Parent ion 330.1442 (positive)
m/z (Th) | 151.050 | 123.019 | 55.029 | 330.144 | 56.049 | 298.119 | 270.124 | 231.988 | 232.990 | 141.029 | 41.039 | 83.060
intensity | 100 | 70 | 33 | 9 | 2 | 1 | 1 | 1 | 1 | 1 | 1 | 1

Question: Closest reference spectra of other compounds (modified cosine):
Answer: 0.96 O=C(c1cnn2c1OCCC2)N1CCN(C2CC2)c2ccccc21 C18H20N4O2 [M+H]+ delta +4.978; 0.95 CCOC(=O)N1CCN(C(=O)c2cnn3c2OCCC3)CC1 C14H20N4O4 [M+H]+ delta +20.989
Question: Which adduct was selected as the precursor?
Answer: [M+H]+
Question: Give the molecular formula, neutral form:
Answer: C17H19N3O4
Question: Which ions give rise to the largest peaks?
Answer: 151.050 C7H7N2O2+, 123.019 C5H3N2O2+, 55.029 C2H3N2+
Question: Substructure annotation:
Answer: ester; amide; methoxy; benzene ring; pyrazole
Question: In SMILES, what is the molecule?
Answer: N(C(=O)c1cnn2c1OCCC2)C(Cc1ccccc1)C(=O)OC
Question: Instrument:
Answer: Orbitrap ID-X, MSn scans merged into one pseudo-MS2
Question: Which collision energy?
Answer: merged NCE 15/20/40/60
